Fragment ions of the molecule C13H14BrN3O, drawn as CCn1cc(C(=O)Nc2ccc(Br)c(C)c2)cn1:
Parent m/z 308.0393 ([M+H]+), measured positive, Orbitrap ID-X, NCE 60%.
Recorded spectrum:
69.0443 / 4 = C3H5N2+,
95.0236 / 100 = C4H3N2O+,
97.0756 / 3 = C5H9N2+,
123.0549 / 95 = C6H7N2O+,
172.9231 / 6
